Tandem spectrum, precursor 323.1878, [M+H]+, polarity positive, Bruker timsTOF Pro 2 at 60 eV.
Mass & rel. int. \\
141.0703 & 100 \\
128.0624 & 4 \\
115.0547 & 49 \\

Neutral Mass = 322.1794
Candidate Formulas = C9H23FN10S (-2.1 ppm), C19H22N4O (+3.6 ppm), C9H20F2N10O (+4.8 ppm), C19H30S2 (+5.1 ppm), C12H19FN10 (+8.4 ppm); 23 CHNOPSFCl formulas within 10 ppm
Formula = C19H22N4O
Precursor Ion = C19H23N4O+
Fragments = 141.0703 C11H9+, 128.0624 C10H8+, 115.0547 C9H7+
Smiles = COc1ccc2ccccc2c1CN1CCCC(c2nnc[nH]2)C1
